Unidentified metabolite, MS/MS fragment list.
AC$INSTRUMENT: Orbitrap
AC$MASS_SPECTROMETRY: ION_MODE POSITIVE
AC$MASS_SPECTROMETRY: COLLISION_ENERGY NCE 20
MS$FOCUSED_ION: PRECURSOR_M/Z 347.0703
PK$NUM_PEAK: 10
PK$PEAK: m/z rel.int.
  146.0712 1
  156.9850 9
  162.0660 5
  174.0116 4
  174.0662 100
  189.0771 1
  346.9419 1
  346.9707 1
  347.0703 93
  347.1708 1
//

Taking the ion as [M+H]+, the neutral mass is 347.0703 - 1.0073 = 346.0630 Da.
For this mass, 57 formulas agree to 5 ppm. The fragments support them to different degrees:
C16H12ClFN4O2 -0.7 ppm, 100%
C11H13Cl2FN8 +1.7 ppm, 100%
C17H10N6OS -1.9 ppm, 100%
Candidates C16H12ClFN4O2 and C11H13Cl2FN8 share identical fragment coverage; final call C16H12ClFN4O2 (-0.7 ppm, RDBE 12).
Going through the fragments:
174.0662 C9H8N3O+, loss of C7H5ClFNO
174.0116 C7H6ClFNO+, loss of C9H7N3O
162.0660 C8H8N3O+, loss of C8H5ClFNO
156.9850 C7H3ClFO+, loss of C9H10N4O
Annotated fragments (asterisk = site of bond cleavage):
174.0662 *CCc1nc2cc[nH]n2c(=O)c1C*
174.0116 *N(*)C(=O)c1cc(F)ccc1Cl
156.9850 *C(=O)c1cc(F)ccc1Cl
Our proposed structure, c1c(F)ccc(Cl)c1C(=O)N1CCc2nc3cc[nH]n3c(=O)c2C1, matches the formula C16H12ClFN4O2.
